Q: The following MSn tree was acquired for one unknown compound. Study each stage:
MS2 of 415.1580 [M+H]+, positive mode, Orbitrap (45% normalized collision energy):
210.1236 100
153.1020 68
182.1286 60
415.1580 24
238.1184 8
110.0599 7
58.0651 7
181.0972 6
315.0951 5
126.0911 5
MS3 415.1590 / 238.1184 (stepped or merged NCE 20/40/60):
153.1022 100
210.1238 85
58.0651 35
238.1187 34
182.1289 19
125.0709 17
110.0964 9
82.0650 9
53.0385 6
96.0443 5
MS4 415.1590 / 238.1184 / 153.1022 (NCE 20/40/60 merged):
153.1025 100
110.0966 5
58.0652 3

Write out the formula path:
C18H22F3N4O4+, minus C7H6F3NO gives C11H16N3O3+, minus C3H3NO2 gives C8H13N2O+
- Formula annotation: C18H21F3N4O4
- Compound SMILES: CCN1CCC2(CC1)NC(=O)N(CC(=O)Nc1ccc(OC(F)(F)F)cc1)C2=O
